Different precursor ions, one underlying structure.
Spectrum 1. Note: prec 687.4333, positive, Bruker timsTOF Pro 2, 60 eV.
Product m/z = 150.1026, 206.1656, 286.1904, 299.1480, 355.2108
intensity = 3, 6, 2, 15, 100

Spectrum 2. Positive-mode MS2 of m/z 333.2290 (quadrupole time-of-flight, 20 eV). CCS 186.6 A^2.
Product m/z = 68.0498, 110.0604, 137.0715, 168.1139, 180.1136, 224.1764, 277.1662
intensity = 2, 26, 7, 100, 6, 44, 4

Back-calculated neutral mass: 332.2220 from 687.4333 as [2M+Na]+; 332.2217 from 333.2290 as [M+H]+.
Q: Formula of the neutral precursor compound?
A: C18H28N4O2
Q: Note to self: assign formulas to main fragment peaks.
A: from the [M+H]+ precursor, 224.1764 C12H22N3O+, 180.1136 C9H14N3O+, 168.1139 C8H14N3O+, 137.0715 C7H9N2O+, 110.0604 C6H8NO+
Q: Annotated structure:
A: Cc1noc(C)c1CN(C)C(=O)c1cc(C(C)C)n(C(C)(C)C)n1
